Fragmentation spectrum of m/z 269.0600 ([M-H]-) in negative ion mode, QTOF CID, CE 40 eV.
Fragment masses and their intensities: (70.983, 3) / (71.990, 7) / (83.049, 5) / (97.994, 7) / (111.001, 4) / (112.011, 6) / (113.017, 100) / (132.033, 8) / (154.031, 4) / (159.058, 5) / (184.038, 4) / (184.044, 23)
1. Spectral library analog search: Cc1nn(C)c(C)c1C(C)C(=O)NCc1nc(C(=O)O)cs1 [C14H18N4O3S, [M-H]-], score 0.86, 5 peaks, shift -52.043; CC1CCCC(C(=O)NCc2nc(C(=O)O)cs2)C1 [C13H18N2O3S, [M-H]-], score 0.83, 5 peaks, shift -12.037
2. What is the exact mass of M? 270.0674
3. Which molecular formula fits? C11H14N2O4S
4. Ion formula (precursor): C11H13N2O4S-
5. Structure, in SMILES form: O=C(O)c1csc(CNC(=O)C2CCCCO2)n1
